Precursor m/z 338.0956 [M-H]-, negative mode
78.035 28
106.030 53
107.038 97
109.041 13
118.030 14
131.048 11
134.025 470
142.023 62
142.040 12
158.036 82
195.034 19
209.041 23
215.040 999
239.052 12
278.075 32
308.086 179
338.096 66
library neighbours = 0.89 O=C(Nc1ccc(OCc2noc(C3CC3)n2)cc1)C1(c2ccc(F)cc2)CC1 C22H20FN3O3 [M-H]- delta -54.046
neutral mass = 339.1031
formula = C15H15F2N3O4
fragments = 308.086 C14H12F2N3O3-, 158.036 C8H4N3O-, 134.025 C7H4NO2-, 107.038 C6H5NO-, 106.030 C6H4NO-
groups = amide, alcohol, benzene ring
name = N-{4-[(5-cyclopropyl-1,2,4-oxadiazol-3-yl)methoxy]phenyl}-2,2-difluoro-3-hydroxypropanamide
smiles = O=C(Nc1ccc(OCc2noc(C3CC3)n2)cc1)C(F)(F)CO
instrument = Bruker timsTOF Pro 2
collision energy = stepped 20/40/60 eV
ccs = 181.2
